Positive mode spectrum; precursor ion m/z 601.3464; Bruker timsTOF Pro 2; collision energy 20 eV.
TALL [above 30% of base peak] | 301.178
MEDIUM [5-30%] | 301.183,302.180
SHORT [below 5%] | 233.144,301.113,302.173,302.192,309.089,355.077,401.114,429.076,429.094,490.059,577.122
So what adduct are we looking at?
[2M+H]+
What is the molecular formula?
C15H20N6O
Major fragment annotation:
301.178 C15H21N6O+
